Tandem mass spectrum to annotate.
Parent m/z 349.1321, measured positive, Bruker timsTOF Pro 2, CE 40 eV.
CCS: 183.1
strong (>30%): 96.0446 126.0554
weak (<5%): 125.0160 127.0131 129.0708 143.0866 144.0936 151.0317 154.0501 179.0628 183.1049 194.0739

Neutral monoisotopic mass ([M+H]+): 349.1321 - 1.0073 = 348.1248 Da
Tolerance 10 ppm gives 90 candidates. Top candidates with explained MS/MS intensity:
C13H18F2N4O5 +0.9 ppm, 100%
C18H21ClN2O3 +2.2 ppm, 100%
C16H20N4O3S -2.3 ppm, 100%
C17H21N2O4P +2.7 ppm, 100%
Fragment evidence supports C18H21ClN2O3 and C13H18F2N4O5 equally; accepted formula C18H21ClN2O3 at +2.2 ppm with RDBE 9.
Peak-by-peak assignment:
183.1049 C13H13N+, loss of C5H9ClNO3
126.0554 C6H8NO2+, loss of C12H14ClNO
125.0160 C7H6Cl+, loss of C11H16N2O3; chlorobenzyl
96.0446 C5H6NO+, loss of C13H16ClNO2
Confirmed: Cc1cc(COCC(=O)N2CCCCC2c2cccc(Cl)c2)no1 (C18H21ClN2O3).
